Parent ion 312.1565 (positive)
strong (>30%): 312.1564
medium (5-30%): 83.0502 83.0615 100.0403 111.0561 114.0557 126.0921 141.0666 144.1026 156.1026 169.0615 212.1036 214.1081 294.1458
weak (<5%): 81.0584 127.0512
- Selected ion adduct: [M+H]+
- What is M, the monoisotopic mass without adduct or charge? 311.1481
- Formulas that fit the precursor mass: C7H18F5N7O (-0.2 ppm), C15H17N7O (-0.8 ppm), C17H20F3NO (-1.5 ppm), C12H26NO6P (-1.8 ppm), C14H21N3O5 (+3.5 ppm); 29 CHNOPSFCl formulas within 10 ppm
- Composition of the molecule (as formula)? C14H21N3O5
- Annotated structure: CCc1noc(COCC(=O)N2CCOC3COCCC32)n1
- Which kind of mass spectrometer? Bruker timsTOF Pro 2
- CE: 20/40/60 eV combined
- CCS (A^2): 173.4
